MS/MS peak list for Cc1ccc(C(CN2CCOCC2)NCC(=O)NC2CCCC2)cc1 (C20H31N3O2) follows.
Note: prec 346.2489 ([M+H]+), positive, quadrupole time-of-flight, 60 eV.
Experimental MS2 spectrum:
intense: 91.055 [C7H7+],105.070 [C8H9+],117.070 [C9H9+],119.086 [C9H11+],128.063 [C10H8+],130.066 [C9H8N+],131.073 [C9H9N+],144.081 [C10H10N+],158.097 [C11H12N+],204.139 [C13H18NO+]. moderate: 103.055 [C8H7+],115.055 [C9H7+],131.086 [C10H11+],132.082 [C9H10N+],143.073 [C10H9N+],189.115 [C12H15NO+].
CCS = 193.0
